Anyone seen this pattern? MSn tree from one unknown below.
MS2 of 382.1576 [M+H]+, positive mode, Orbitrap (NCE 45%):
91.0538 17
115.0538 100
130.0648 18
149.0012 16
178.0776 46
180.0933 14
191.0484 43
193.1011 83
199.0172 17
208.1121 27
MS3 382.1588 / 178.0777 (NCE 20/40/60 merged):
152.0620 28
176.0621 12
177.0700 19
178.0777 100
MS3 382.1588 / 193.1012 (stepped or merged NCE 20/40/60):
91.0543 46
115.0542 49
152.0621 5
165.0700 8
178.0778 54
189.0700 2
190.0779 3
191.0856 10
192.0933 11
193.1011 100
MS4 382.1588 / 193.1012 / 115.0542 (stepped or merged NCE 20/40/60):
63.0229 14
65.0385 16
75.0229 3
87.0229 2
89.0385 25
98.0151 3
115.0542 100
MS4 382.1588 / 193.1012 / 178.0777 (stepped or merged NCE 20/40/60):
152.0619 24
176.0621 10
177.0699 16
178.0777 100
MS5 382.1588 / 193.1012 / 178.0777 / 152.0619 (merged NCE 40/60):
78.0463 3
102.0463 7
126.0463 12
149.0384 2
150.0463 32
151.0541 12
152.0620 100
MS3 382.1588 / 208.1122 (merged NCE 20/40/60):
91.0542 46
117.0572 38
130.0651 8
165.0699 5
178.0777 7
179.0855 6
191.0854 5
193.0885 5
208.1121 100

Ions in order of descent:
C21H24N3O2S+, minus C7H14N3O2S gives C14H10+
C21H24N3O2S+, minus C6H11N3O2S gives C15H13+, minus C6H6 gives C9H7+
C21H24N3O2S+, minus C6H11N3O2S gives C15H13+, minus CH3 gives C14H10+, minus C2H2 gives C12H8+
C21H24N3O2S+, minus C6H10N2O2S gives C15H14N+
formula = C21H23N3O2S
smiles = CC(C)n1cnc(S(=O)(=O)N2Cc3ccccc3C(c3ccccc3)C2)c1
